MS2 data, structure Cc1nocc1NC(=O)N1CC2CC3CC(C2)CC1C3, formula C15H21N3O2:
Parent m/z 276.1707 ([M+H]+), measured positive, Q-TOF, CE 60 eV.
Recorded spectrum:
> 30 %: 77.039	79.055	81.071	91.055	93.070	107.086
5–30 %: 67.055	105.070	121.101	133.102	135.117	150.128
≤ 5 %: 65.040	84.045	95.086	96.045	109.089
CCS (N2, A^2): 167.5
